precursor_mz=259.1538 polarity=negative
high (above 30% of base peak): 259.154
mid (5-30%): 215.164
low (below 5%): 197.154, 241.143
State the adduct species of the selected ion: [M-H]-. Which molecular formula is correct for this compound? C13H24O5. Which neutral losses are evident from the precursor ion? H2O (water) to 241.143; CO2 (carbon dioxide) to 215.164. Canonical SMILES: C(C)(O)CCCCCCC(CCC(=O)O)C(=O)O. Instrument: Orbitrap ID-X. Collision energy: NCE 20%.
